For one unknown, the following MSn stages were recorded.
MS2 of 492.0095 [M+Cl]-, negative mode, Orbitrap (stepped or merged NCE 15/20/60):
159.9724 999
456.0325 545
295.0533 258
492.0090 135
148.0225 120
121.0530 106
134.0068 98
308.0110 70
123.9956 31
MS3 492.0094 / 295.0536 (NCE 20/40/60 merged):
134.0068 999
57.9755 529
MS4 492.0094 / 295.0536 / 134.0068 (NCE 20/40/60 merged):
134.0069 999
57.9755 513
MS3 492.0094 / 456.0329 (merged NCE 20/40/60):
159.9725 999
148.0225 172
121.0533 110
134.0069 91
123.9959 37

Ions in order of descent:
C22H17Cl3N3O2S-, minus ClH gives C22H16Cl2N3O2S-
1. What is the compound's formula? C22H17Cl2N3O2S
2. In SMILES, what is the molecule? c1(C)cc(OCc2nc3ccccc3s2)ccc1NC(=O)Nc1ccc(Cl)c(Cl)c1
3. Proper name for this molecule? diflapolin
